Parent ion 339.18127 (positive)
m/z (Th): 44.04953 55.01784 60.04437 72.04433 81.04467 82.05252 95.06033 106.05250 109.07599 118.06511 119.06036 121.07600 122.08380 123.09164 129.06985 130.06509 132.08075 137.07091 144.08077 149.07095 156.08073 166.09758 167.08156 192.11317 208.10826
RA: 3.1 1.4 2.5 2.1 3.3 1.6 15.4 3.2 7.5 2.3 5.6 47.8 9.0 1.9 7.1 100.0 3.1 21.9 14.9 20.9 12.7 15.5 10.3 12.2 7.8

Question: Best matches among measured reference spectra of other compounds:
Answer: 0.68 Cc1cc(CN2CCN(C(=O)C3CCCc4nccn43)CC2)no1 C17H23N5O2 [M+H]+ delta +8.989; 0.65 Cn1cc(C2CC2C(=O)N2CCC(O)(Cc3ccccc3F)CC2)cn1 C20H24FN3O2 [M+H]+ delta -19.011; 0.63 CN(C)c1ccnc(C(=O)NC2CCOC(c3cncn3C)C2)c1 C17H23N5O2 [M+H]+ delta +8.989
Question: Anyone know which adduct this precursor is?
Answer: [M+H]+
Question: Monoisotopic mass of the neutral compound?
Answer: 338.1743
Question: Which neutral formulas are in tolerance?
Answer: C15H27FO7 (-0.3 ppm), C11H23F5N4O2 (-0.4 ppm), C19H22N4O2 (-0.8 ppm), C11H24ClFN8O (-1.7 ppm), C16H28F2O3S (+3.8 ppm); 19 CHNOPSFCl formulas within 5 ppm
Question: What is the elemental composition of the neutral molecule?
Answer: C19H22N4O2
Question: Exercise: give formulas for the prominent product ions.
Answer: 166.09758 C8H12N3O+, 149.07095 C8H9N2O+, 137.07091 C7H9N2O+, 130.06509 C9H8N+, 121.07600 C7H9N2+
Question: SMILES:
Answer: O=C(NC(CO)Cc1c[nH]c2ccccc12)C1CCc2nccn2C1
Question: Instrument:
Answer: Orbitrap ID-X
Question: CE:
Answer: 60% (normalized)
